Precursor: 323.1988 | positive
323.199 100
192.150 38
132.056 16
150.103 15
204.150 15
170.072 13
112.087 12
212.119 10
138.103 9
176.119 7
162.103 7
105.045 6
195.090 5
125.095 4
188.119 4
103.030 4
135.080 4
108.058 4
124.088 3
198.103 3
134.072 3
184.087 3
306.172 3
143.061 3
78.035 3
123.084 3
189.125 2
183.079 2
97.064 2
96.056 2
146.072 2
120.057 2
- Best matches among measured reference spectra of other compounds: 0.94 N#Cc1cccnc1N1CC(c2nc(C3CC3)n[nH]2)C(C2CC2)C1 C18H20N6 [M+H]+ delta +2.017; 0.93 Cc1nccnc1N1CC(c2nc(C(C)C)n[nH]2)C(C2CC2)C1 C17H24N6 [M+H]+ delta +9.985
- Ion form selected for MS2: [M+H]+
- State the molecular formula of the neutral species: C18H22N6
- Proposed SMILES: C1(c2nc(C(C)C)n[nH]2)CN(c2ncccc2C#N)CC1C1CC1
- Instrument: Bruker timsTOF Pro 2
- Which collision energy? 20/40/60 eV combined
- CCS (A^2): 178.2
